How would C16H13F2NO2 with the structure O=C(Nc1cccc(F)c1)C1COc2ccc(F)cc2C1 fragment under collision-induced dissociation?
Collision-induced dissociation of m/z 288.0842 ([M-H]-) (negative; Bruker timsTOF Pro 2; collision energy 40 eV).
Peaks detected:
> 30 %: 137.041, 151.056, 165.036
5–30 %: 110.041
≤ 5 %: 90.035, 121.046, 135.026, 149.041
